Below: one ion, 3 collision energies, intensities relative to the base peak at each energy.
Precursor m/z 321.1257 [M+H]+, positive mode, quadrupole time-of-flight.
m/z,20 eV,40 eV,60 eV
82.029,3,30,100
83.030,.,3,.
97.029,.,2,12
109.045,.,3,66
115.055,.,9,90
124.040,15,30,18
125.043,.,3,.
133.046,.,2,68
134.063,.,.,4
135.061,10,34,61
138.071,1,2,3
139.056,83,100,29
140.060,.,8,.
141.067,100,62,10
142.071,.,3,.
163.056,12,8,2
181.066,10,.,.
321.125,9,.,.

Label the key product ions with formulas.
181.066 C10H10FO2+, 163.056 C10H8FO+, 139.056 C8H8FO+, 135.061 C9H8F+, 133.046 C9H6F+, 115.055 C9H7+, 109.045 C7H6F+
Which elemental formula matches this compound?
C16H17FN2O4
Give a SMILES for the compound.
Cc1noc(C)c1C(=O)NC(C)(CC(=O)O)c1cccc(F)c1
